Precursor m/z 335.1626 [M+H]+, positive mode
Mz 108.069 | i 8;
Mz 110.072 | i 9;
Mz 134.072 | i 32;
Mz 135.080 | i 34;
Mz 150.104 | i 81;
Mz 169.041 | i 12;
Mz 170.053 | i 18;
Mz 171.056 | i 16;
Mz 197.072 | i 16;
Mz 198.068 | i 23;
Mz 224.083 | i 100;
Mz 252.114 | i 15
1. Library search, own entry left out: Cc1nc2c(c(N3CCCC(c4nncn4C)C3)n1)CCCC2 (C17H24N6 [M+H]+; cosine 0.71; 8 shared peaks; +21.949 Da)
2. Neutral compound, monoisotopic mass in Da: 334.1542
3. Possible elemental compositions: C18H18N6O (+3.3 ppm), C10H22N8O3S (+5.3 ppm), C14H24ClFN4O2 (-5.6 ppm); 47 CHNOPSFCl formulas within 10 ppm
4. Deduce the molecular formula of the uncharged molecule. C18H18N6O
5. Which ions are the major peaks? 224.083 C13H10N3O+; 198.068 C11H8N3O+; 197.072 C12H9N2O+; 150.104 C8H12N3+; 134.072 C7H8N3+
6. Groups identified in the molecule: benzene ring, piperidine, furan, pyrimidine
7. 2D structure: o1c2ccccc2c2ncnc(N3CCCC(c4nncn4C)C3)c12
8. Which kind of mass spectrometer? Bruker timsTOF Pro 2
9. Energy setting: 60 eV
10. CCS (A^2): 175.1
